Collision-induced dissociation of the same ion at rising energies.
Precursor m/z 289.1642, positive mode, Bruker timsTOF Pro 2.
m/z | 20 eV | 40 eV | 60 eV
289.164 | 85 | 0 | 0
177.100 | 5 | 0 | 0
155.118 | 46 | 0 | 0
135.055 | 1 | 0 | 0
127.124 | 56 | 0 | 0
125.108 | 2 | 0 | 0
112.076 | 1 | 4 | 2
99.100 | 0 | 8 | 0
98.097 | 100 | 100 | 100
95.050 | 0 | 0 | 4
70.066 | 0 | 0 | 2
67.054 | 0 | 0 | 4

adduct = [M+Na]+
fragments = 155.118 C8H15N2O+; 127.124 C7H15N2+; 98.097 C6H12N+
formula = C13H22N4O2
smiles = CCCc1nc(CN(C)C2(C(N)=O)CCCC2)no1
